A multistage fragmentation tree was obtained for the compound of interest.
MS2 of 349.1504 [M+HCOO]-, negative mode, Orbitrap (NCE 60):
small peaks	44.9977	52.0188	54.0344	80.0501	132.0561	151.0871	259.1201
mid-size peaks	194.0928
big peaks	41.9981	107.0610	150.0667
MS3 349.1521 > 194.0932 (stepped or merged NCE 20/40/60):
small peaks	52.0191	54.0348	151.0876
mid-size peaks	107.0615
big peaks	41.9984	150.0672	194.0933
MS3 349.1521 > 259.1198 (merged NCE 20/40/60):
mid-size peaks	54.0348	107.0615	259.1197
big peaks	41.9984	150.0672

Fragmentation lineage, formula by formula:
C16H21N4O5- -(C7H9NO3)-> C9H12N3O2-
C16H21N4O5- -(C3H6O3)-> C13H15N4O2-
Formula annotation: C15H20N4O3
Compound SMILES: c1(C)noc(C)c1CNC(=O)c1n[nH]c2c1CC(C)OC2C
